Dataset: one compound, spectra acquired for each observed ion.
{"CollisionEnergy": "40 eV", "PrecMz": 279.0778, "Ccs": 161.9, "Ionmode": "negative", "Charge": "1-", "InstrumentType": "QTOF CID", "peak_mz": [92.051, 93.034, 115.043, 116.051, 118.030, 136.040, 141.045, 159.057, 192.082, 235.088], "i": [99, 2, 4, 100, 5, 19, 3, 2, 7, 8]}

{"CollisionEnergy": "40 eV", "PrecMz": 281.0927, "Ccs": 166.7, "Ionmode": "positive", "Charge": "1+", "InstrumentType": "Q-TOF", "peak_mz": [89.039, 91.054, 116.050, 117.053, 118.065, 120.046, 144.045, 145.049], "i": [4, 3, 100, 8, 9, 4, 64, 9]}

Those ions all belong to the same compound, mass 280.0851 from 279.0778 as [M-H]-, 280.0854 from 281.0927 as [M+H]+.
Question: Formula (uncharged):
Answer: C16H12N2O3
Question: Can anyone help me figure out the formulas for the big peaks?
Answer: from the [M+H]+ precursor, 144.045 C9H6NO+; 120.046 C7H6NO+; 118.065 C8H8N+; 116.050 C8H6N+; 89.039 C7H5+
Question: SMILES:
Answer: O=C(O)c1ccc(NC(=O)c2cccc3cc[nH]c23)cc1
Question: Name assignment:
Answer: 4-(1H-indole-7-amido)benzoic acid
